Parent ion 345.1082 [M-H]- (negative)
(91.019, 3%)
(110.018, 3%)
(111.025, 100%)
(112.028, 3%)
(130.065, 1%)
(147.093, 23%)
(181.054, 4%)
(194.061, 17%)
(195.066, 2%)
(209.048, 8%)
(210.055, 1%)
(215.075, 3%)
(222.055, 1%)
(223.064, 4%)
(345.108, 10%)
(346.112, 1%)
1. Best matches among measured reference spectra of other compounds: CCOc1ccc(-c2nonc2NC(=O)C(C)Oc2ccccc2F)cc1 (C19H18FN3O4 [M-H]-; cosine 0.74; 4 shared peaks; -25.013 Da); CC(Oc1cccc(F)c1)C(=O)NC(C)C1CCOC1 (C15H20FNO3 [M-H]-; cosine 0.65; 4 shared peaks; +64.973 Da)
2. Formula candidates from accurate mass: C11H19FN8S2 (-1.0 ppm), C18H19FN2O2S (+1.0 ppm), C12H22Cl2F2N4O (+4.6 ppm), C11H22ClF2N4O2P (+5.1 ppm), C16H18F4N2S (+8.1 ppm); 87 CHNOPSFCl formulas within 10 ppm
3. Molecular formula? C18H19FN2O2S
4. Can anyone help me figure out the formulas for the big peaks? 209.048 C13H7NO2-, 194.061 C13H8NO-, 181.054 C12H7NO-, 147.093 C9H11N2-, 111.025 C6H4FO-
5. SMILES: O=C(Nc1ccccc1CN1CCSCC1)c1ccc(O)cc1F
6. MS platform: Bruker timsTOF Pro 2
7. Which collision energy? 40 eV
8. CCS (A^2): 182.6
